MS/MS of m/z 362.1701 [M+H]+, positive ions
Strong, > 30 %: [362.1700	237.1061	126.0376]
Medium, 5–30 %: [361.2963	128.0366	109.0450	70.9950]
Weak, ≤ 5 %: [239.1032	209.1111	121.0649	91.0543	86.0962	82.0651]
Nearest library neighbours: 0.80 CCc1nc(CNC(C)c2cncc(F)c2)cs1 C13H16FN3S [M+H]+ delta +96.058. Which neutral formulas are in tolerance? C19H24FN3OS (+1.1 ppm), C19H19N7O (-6.3 ppm), C13H23N5O7 (+8.5 ppm); 64 CHNOPSFCl formulas within 10 ppm. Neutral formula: C19H24FN3OS. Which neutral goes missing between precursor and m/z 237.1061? C7H8FN. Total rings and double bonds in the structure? 9. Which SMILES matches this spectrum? C1CC(C(=O)NCc2ccc(F)cc2)CCN1Cc1csc(CC)n1. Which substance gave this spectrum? 1-[(2-ethyl-1,3-thiazol-4-yl)methyl]-N-[(4-fluorophenyl)methyl]piperidine-4-carboxamide. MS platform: Bruker timsTOF Pro 2. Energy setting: 20/40/60 eV combined. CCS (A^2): 189.1.
